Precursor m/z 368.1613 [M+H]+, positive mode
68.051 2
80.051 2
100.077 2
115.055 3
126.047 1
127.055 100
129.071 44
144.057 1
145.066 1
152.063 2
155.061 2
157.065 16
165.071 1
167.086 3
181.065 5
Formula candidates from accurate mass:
C9H24ClF2N7O4 (-1.7 ppm), C11H23FN7O4P (+1.9 ppm), C20H21N3O4 (+2.2 ppm), C18H26FN3S2 (-3.3 ppm), C13H26FN5O2S2 (+7.7 ppm); 71 CHNOPSFCl formulas within 10 ppm
What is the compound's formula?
C20H21N3O4
What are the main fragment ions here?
157.065 C11H9O+; 129.071 C10H9+; 127.055 C10H7+
Q: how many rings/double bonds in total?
12
Report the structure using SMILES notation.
c1ccc2cc(OCC(=O)N3CC(OC)CC3c3nnc(C)o3)ccc2c1
Instrument:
Bruker timsTOF Pro 2
Which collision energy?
60 eV
Collision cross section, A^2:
180.0
